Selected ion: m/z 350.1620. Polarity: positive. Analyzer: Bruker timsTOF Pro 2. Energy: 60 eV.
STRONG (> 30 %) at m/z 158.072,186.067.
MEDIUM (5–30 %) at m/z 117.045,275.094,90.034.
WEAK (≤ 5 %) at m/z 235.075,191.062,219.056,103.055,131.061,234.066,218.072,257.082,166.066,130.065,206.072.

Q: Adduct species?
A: [M+H]+
Q: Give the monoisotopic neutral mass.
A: 349.1539
Q: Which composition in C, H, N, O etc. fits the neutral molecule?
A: C19H19N5O2
Q: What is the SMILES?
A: Cc1nc(-c2cccc(C(=O)Nc3cccc(C(=O)N(C)C)c3)c2)n[nH]1
